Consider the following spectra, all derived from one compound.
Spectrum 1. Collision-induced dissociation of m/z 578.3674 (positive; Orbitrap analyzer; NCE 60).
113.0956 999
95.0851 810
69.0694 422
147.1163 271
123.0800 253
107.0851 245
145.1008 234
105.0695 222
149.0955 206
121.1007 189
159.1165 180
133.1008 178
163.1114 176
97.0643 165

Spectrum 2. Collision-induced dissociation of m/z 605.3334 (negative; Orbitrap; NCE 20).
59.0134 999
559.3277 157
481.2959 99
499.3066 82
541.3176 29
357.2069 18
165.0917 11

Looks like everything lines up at 560.3336 from 578.3674 as [M+NH4]+, 560.3352 from 605.3334 as [M+HCOO]- neutral.
Formula: C32H48O8
Fragments: from the [M+NH4]+ precursor, 147.1163 C11H15+, 123.0800 C8H11O+, 113.0956 C7H13O+, 95.0851 C7H11+, 69.0694 C5H9+
Np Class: Terpenoids > Triterpenoids > Cucurbitane triterpenoids
Smiles: CC(=O)OC(C)(C)CCC(=O)C(C)(O)C1C(O)CC2(C)C3CC=C4C(CC(O)C(=O)C4(C)C)C3(C)C(=O)CC12C
Name: Dihydrocucurbitacin b
